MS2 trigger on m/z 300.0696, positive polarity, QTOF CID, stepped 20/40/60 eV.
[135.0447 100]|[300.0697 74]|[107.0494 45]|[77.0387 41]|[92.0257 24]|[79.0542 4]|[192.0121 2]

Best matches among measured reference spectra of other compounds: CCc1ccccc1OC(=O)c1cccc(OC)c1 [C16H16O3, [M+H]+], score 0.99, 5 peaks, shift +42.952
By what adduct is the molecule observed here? [M+H-NH3]+
Monoisotopic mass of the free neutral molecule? 316.0882
Proposed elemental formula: C16H16N2O3S
Main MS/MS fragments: 135.0447 C8H7O2+, 107.0494 C7H7O+, 92.0257 C6H4O+, 79.0542 C6H7+, 77.0387 C6H5+
List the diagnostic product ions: 135.0447 = methylenedioxybenzyl or methoxybenzoyl, 77.0387 = phenyl
Predicted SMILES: COc1cccc(C(=O)Nc2sc3c(c2C(N)=O)CCC3)c1
